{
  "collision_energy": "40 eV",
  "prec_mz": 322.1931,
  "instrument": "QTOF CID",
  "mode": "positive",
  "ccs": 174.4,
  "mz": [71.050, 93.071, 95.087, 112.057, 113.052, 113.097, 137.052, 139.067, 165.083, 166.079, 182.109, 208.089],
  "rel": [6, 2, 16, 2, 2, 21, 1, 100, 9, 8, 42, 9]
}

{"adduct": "[M+H]+", "formula": "C17H24FN3O2", "smiles": "CCC1OCCCC1C(=O)N1CCN(c2ncccc2F)CC1", "name": "1-(2-ethyloxane-3-carbonyl)-4-(3-fluoropyridin-2-yl)piperazine"}
